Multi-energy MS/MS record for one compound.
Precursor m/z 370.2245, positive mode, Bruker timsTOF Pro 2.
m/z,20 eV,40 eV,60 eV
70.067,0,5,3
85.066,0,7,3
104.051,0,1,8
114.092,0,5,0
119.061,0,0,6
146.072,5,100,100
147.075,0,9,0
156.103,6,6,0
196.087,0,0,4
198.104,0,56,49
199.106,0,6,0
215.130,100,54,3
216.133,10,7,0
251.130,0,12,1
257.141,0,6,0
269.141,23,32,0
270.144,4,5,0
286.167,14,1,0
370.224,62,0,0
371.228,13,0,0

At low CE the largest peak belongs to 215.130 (C12H15N4+); by high CE, 146.072 (C8H8N3+) is largest.
Q: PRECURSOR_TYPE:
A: [M+H]+
Q: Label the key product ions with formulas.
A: 286.167 C15H20N5O+, 269.141 C15H17N4O+, 251.130 C15H15N4+, 215.130 C12H15N4+, 198.104 C12H12N3+, 146.072 C8H8N3+
Q: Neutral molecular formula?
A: C20H27N5O2
Q: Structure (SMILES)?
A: C(=O)(CCNC(=O)CC(C)C)N1CCCC1c1nc(-c2ccccc2)n[nH]1
